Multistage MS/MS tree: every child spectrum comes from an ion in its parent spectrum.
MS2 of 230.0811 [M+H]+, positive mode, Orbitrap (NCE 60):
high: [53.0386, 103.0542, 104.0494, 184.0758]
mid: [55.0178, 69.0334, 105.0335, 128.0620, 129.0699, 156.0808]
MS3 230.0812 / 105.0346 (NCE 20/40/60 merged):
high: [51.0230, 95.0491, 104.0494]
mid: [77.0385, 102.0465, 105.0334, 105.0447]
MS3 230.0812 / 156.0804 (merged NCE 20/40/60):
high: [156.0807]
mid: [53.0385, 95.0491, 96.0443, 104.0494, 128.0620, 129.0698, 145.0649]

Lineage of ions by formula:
C13H12NO3+, minus C2H2O3 gives C11H10N+
Chemical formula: C13H11NO3
What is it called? 5-CYCLOPROPYL-2-PHENYL-1,3-OXAZOLE-4-CARBOXYLIC ACID
What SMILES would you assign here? O=C(O)c1nc(-c2ccccc2)oc1C1CC1
